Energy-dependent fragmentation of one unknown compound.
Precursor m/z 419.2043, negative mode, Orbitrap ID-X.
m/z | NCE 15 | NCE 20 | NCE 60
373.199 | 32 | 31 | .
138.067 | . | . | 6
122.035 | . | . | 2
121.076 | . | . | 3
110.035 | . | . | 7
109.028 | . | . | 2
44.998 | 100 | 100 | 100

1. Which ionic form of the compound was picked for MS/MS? [M+HCOO]-
2. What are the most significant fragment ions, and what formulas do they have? 373.199 C18H25N6O3-
3. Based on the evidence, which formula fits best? C18H26N6O3
4. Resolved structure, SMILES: CCOc1cc(NCC2CC(=O)N(CCOC)C2c2cnn(C)c2)ncn1
